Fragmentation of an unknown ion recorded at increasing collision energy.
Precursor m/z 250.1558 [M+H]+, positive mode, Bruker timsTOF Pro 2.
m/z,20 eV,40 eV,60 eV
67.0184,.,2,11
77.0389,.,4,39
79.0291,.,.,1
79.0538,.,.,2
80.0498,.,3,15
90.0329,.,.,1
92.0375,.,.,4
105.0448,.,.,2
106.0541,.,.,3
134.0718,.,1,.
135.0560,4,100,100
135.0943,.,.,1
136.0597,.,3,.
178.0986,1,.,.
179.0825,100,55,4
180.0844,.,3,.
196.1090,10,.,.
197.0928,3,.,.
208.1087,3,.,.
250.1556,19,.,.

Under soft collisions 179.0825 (C9H11N2O2+) leads; under hard collisions 135.0560 (C7H7N2O+) leads.
Question: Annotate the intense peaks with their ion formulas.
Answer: 179.0825 C9H11N2O2+; 135.0560 C7H7N2O+; 80.0498 C5H6N+; 67.0184 C4H3O+
Question: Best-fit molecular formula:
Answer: C13H19N3O2
Question: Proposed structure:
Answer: CC1Cc2c(C(=O)NCC3CC3)n[nH]c2C(C)O1
